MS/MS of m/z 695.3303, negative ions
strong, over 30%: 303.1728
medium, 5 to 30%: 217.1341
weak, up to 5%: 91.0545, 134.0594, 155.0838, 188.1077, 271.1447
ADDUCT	[2M-H]-
NEUTRAL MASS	348.1685
FORMULA	C18H24N2O5
PRECURSOR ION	C36H47N4O10-
GROUPS	carboxylic acid, amide, methoxy, benzene ring, piperidine
SMILES	C(C)(OC)(C(=O)O)C(=O)N1CCC(NC(=O)c2ccccc2C)CC1
INSTRUMENT	Bruker timsTOF Pro 2
COLLISION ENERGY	60 eV
CCS	256.3
